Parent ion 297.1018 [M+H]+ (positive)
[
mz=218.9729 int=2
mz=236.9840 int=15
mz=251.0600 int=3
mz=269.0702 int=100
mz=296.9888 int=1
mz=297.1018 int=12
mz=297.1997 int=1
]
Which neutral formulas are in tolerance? C10H10F2N8O (-0.1 ppm), C12H16N4O3S (+0.7 ppm), C14H17ClF4 (-3.3 ppm), C13H9FN8 (+3.7 ppm); 19 CHNOPSFCl formulas within 5 ppm. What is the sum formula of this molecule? C12H16N4O3S. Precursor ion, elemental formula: C12H17N4O3S+. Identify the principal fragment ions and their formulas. 269.0702 C10H13N4O3S+. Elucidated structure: CCOC(=O)c1ncn2nc(NCC3CCCO3)sc12. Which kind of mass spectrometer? Orbitrap ID-X. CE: 20% (normalized).
